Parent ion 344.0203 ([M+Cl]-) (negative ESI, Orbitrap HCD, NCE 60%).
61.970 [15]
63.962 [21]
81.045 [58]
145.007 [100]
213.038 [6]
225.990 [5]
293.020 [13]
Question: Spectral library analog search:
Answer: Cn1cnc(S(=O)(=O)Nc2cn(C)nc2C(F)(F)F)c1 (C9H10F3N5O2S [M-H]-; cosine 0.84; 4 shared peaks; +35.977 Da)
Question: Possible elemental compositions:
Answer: C9H16ClF3NO3P (+0.2 ppm), C9H10F3N5O2S (+0.5 ppm), C14H7N5O4 (+3.5 ppm), C13H18Cl2FNS (-3.9 ppm), C6H18Cl2N5O3P (-5.0 ppm); 32 CHNOPSFCl formulas within 5 ppm
Question: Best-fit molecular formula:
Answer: C9H10F3N5O2S
Question: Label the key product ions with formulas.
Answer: 145.007 C4H5N2O2S-, 81.045 C4H5N2-, 63.962 O2S-
Question: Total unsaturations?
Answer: 6
Question: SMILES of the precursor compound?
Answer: Cn1cc(S(=O)(=O)Nc2cn(C)nc2C(F)(F)F)cn1
